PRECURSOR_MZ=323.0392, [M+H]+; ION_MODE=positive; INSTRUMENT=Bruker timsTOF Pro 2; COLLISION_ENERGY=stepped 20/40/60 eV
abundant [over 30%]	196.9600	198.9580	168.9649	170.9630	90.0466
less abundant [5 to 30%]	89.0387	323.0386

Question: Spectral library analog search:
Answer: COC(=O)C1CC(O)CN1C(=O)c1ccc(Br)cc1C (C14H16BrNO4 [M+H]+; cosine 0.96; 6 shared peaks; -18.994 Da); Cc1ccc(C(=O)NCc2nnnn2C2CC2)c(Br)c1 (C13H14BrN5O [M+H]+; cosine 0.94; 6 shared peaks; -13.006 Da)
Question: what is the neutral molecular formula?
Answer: C14H15BrN2O2
Question: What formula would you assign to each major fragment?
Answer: 196.9600 C8H6BrO+; 168.9649 C7H6Br+; 90.0466 C7H6+; 89.0387 C7H5+
Question: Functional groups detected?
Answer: amide, benzene ring, aryl bromide
Question: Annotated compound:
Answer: 3-bromo-N-(3,5-dimethyl-1,2-oxazol-4-yl)-N,2-dimethylbenzamide
Question: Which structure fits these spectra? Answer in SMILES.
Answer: Cc1noc(C)c1N(C)C(=O)c1cccc(Br)c1C
